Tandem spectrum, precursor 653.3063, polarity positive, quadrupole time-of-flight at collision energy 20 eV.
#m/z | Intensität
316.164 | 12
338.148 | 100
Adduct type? [2M+Na]+. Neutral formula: C17H21N3O3. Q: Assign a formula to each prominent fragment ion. 338.148 C17H21N3NaO3+.
